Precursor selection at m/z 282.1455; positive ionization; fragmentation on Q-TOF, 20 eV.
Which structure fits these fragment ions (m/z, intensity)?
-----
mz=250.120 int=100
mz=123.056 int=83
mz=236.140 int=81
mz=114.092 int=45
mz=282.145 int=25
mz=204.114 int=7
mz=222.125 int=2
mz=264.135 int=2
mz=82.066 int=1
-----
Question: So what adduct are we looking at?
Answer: [M+H]+
Question: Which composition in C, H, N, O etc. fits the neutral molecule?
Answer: C13H19N3O4
Question: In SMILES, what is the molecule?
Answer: COCC1(C(=O)O)CCCN1C(=O)c1cc(C)n(C)n1
